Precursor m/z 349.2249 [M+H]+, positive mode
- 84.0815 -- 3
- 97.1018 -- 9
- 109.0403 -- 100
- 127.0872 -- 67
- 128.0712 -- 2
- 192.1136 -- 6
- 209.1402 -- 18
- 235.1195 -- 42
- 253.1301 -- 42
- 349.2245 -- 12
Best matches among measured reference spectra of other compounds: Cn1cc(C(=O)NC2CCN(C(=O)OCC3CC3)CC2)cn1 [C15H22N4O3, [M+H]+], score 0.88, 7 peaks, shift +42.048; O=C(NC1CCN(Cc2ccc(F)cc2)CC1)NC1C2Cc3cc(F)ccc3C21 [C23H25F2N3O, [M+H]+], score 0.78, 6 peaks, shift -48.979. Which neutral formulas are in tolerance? C18H28N4O3 (+4.3 ppm), C15H32N4O3S (-5.4 ppm), C13H28F4N4O2 (+8.0 ppm); 21 CHNOPSFCl formulas within 10 ppm. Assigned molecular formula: C18H28N4O3. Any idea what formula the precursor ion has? C18H29N4O3+. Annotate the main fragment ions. 253.1301 C11H17N4O3+; 127.0872 C6H11N2O+; 109.0403 C5H5N2O+. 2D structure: C1CCCCC1COC(=O)N1CCC(NC(=O)c2cnn(C)c2)CC1. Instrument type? Bruker timsTOF Pro 2. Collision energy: 20 eV. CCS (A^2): 188.2.
